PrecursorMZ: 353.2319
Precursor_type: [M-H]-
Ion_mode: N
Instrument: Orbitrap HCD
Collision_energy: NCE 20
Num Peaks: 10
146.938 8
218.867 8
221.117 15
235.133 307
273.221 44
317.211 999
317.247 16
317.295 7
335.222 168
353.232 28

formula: C20H34O5
smiles: CCCCCC(O)C=CC1C(O)CC(=O)C1CCCCCCC(=O)O
name: alprostadil
reported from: Larix sibirica, Homo sapiens
